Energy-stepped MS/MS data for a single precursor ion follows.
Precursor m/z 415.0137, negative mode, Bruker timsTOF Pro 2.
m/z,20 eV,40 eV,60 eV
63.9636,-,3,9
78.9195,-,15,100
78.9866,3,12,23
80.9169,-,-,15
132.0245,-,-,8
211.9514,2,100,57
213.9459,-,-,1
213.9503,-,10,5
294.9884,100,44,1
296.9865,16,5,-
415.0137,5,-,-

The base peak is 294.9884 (C12H9BrFN2O-) when the collision energy is low and 78.9195 (Br-) when it is high.
Ionized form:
[M-H]-
Major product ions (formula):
294.9884 C12H9BrFN2O-, 211.9514 C8H4BrFN-, 78.9866 CH3O2S-, 78.9195 Br-
Give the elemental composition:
C16H18BrFN2O3S
Give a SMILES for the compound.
CS(=O)(=O)CC(C)N(C(=O)c1cc2c(F)cc(Br)cc2[nH]1)C1CC1
